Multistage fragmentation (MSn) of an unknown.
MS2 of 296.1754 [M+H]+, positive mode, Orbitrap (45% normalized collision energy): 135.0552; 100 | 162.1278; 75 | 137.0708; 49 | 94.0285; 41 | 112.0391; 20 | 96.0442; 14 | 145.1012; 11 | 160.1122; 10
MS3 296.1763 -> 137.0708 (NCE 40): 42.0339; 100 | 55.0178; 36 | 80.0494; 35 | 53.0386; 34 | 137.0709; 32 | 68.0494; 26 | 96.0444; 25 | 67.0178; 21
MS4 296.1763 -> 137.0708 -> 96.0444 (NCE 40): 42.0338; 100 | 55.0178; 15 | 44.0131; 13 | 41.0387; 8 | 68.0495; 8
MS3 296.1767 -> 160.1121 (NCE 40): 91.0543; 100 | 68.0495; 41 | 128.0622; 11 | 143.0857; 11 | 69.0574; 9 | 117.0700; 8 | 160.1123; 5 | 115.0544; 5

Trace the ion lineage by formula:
C18H22N3O+ -(C11H13N)-> C7H9N2O+ -(C2H3N)-> C5H6NO+
C18H22N3O+ -(C7H8N2O)-> C11H14N+
Empirical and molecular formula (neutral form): C18H21N3O
SMILES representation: Cc1ncc(C(=O)N2CCC(Cc3ccccc3)C2)c(C)n1
